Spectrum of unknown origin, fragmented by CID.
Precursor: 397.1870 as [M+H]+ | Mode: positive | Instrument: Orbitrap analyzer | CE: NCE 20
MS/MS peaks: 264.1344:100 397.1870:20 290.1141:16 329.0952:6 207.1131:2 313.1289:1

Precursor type [M+H]+; M(neutral) = 397.1870 - 1.0073 = 396.1797 Da.
Accurate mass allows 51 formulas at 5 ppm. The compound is C21H24N4O4 (-0.1 ppm, 12 rings plus double bonds).
Main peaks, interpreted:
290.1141 C14H16N3O4+, loss of C7H9N
264.1344 C13H18N3O3+, loss of C8H7NO
Candidate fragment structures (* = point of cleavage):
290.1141 *C(=O)c1cc2c(=O)n(C)c(=O)n(C)c2n1CC1CCCO1
264.1344 *c1cc2c(=O)n(C)c(=O)n(C)c2n1CC1CCCO1
The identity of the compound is Cn1c(=O)c2cc(C(=O)NCc3ccccc3)n(CC3CCCO3)c2n(C)c1=O, formula C21H24N4O4.
